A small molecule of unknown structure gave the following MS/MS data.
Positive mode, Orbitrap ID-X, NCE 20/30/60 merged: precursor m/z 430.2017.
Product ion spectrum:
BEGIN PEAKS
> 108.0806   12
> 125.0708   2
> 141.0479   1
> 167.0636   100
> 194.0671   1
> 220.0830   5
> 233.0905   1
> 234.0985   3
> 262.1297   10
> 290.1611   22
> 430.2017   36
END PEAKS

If [M+H]+ is correct, the neutral compound is 430.2017 - 1.0073 = 429.1944 Da.
61 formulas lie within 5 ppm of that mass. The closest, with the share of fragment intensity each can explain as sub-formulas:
C19H29ClFN5O3 +0.3 ppm, 100%
C20H27N7O2S -0.6 ppm, 100%
C17H28FN7O3S -3.3 ppm, 100%
Result: C20H27N7O2S (-0.6 ppm, RDBE 11). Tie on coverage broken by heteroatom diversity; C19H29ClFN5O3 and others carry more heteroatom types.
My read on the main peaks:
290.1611 C14H20N5O2+, loss of C6H8N2S
262.1297 C12H16N5O2+, loss of C8H12N2S
234.0985 C10H12N5O2+, loss of C10H16N2S
220.0830 C9H10N5O2+, loss of C11H18N2S
167.0636 C8H11N2S+, loss of C12H17N5O2
Substructures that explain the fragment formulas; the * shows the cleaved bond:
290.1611 *CCn1c(N2CCC(C)CC2)nc2c1c(=O)[nH]c(=O)n2C
262.1297 *n1c(N2CCC(C)CC2)nc2c1c(=O)[nH]c(=O)n2C
167.0636 *CCSc1nc(C)cc(C)n1
Structure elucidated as c1(=O)[nH]c(=O)n(C)c2nc(N3CCC(C)CC3)n(CCSc3nc(C)cc(C)n3)c12; its formula is C20H27N7O2S.
Isomeric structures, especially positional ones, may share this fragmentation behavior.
